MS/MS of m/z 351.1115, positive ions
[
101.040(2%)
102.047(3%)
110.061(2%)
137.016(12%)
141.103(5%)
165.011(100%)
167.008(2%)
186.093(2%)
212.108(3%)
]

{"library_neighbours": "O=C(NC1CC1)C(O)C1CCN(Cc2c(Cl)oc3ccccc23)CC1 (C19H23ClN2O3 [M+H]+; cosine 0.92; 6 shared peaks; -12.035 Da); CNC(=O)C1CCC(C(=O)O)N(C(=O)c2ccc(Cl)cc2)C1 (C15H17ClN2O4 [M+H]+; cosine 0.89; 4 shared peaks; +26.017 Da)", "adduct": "[M+H]+", "formula": "C17H19ClN2O4", "smiles": "CNC(=O)C1CCC(C(=O)O)N(Cc2c(Cl)oc3ccccc23)C1", "instrument": "Bruker timsTOF Pro 2", "collision_energy": "40 eV", "ccs": "176.2"}
